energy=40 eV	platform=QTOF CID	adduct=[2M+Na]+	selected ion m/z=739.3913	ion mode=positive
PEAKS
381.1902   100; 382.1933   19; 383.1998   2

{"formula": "C19H26N4O3", "fragments": "381.1902 C19H26N4NaO3+"}
